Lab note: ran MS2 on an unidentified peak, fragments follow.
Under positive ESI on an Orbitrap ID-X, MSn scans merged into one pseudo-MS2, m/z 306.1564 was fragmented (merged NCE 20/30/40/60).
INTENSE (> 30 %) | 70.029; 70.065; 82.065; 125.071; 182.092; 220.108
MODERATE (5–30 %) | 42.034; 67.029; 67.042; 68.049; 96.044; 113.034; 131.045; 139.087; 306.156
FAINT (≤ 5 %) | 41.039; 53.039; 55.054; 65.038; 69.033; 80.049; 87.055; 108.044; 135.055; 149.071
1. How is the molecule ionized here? [M+H]+
2. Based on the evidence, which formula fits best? C14H19N5O3
3. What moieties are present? imide; urea; pyrrolidine; pyrimidine
4. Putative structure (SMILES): Cc1cc(C)nc(OC2CCN(C(=O)N3CCNC3=O)C2)n1
